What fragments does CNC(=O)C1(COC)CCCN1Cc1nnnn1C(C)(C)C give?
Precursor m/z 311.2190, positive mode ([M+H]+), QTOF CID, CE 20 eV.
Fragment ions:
x=114.0921 y=22.3 "C6H12NO+"
x=153.1032 y=8.4 "C8H13N2O+"
x=185.1291 y=100.0 "C9H17N2O2+"
x=196.1199 y=11.0 "C8H14N5O+"
x=223.1310 y=3.7 "C9H15N6O+"
x=252.1824 y=9.1 "C12H22N5O+"
x=255.1569 y=17.0 "C10H19N6O2+"
x=311.2197 y=4.6 "C14H27N6O2+"
